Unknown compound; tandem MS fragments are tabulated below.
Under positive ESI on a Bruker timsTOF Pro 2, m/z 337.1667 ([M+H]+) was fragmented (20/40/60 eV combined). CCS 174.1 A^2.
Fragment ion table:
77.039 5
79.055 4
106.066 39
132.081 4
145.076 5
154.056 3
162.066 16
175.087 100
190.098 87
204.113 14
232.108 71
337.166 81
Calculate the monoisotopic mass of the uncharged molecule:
336.1586
Determine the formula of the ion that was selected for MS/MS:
C19H21N4O2+
Label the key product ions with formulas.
232.108 C12H14N3O2+, 204.113 C11H14N3O+, 190.098 C10H12N3O+, 162.066 C8H8N3O+, 106.066 C7H8N+
Peak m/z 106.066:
C7H8N+
If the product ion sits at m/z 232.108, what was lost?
C7H7N
Are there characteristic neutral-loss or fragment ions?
77.039 = phenyl
Assigned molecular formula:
C19H20N4O2
Equivalents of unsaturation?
12
Which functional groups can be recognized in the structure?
aniline nitrogen; benzene ring; pyridine
What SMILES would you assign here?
Cc1cc(=O)c(-c2noc(CCNc3ccccc3)n2)c2n1CCC2
Which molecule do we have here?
5-methyl-8-{5-[2-(phenylamino)ethyl]-1,2,4-oxadiazol-3-yl}-1,2,3,7-tetrahydroindolizin-7-one
